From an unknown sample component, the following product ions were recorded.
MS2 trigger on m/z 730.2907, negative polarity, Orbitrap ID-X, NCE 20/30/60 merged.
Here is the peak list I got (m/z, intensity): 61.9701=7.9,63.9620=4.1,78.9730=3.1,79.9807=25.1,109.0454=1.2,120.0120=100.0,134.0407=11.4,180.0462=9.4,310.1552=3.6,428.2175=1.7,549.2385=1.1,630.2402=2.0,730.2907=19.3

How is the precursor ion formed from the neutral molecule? [M-H]-. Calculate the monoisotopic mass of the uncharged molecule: 731.3000. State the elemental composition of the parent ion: C35H45FN5O9S-. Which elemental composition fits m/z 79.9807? H2NO2S-. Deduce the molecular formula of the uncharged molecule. C35H46FN5O9S. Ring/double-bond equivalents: 15. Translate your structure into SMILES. CC(C)(C)OC(=O)NC1CCCCCC=CC2CC2(C(=O)NS(=O)(=O)C2CC2)NC(=O)C2CC(OC(=O)N3Cc4cccc(F)c4C3)CN2C1=O. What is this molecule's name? Danoprevir.
